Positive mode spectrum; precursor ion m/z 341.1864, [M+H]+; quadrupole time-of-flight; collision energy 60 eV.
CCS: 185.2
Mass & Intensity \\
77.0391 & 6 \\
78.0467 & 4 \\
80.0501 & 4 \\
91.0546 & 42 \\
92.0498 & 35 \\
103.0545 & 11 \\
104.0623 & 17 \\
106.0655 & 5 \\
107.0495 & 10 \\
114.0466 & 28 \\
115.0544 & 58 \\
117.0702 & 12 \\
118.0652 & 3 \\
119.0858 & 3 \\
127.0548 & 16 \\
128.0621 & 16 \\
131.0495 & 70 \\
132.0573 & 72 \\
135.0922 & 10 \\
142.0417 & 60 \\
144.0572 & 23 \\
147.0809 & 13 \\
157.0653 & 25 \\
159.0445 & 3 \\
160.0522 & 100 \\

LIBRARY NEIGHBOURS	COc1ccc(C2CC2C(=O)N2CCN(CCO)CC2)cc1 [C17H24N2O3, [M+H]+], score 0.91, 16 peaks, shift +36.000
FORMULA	C20H24N2O3
DIAGNOSTIC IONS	91.0546 = benzyl/tropylium
SMILES	COCCN(Cc1ccccn1)C(=O)C1CC1c1ccc(OC)cc1
